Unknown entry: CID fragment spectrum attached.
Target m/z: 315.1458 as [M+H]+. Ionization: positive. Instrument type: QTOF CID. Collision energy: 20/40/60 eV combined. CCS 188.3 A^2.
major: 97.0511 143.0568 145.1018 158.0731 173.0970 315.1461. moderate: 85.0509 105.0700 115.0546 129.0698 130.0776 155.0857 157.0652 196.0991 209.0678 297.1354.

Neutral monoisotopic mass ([M+H]+): 315.1458 - 1.0073 = 314.1385 Da
With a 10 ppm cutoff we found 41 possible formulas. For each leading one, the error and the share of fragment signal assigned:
C13H19FN4O4 -1.6 ppm, 93%
C16H18N4O3 +2.0 ppm, 100%
C9H15FN10O2 +6.9 ppm, 95%
Top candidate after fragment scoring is C16H18N4O3 at +2.0 ppm with RDBE 10.
Interpreting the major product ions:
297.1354 C16H17N4O2+, loss of water (H2O)
209.0678 C8H9N4O3+, loss of C8H10
173.0970 C12H13O+, loss of C4H6N4O2
145.1018 C11H13+, loss of C5H6N4O3
143.0568 C4H7N4O2+, loss of C12H12O
130.0776 C10H10+, loss of C6H9N4O3
97.0511 C3H5N4+, loss of C13H14O3
Explained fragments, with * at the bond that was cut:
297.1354 *C(=O)Cn1cnc(NC(=O)C2CC2c2ccc(C)c(C)c2)n1
209.0678 *C1CC1C(=O)Nc1ncn(CC(=O)O)n1
173.0970 *C(=O)C1CC1c1ccc(C)c(C)c1
145.1018 *C1CC1c1ccc(C)c(C)c1
All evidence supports C16H18N4O3 with the connectivity Cc1ccc(C2CC2C(=O)Nc2ncn(CC(=O)O)n2)cc1C.
